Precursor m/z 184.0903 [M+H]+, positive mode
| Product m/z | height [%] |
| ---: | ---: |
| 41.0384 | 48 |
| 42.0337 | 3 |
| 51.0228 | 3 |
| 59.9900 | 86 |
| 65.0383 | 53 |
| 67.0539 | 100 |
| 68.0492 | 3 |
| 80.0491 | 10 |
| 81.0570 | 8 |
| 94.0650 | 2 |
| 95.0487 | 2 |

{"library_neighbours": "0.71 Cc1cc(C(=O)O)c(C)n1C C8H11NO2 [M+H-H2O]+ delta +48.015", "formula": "C8H13N3S", "rdbe": "4", "smiles": "C1(=S)NCN(C(C)(C)C#C)CN1", "instrument": "Orbitrap ID-X", "collision_energy": "60% (normalized)"}
